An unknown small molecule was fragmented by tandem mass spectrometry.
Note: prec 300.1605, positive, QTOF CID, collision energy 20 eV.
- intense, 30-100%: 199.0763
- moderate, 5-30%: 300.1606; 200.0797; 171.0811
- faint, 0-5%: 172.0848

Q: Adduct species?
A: [M+H]+
Q: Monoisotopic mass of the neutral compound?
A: 299.1521
Q: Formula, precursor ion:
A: C18H22NO3+
Q: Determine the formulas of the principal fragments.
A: 199.0763 C13H11O2+, 171.0811 C12H11O+
Q: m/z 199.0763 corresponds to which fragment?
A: C13H11O2+
Q: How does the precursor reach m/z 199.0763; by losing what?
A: C5H11NO
Q: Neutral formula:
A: C18H21NO3
Q: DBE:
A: 9
Q: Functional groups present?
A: ester, methoxy, secondary amine, benzene ring
Q: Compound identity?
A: methyl 2-(naphthalen-2-yl)-2-[(oxan-3-yl)amino]acetate
Q: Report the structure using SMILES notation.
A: COC(=O)C(NC1CCCOC1)c1ccc2ccccc2c1
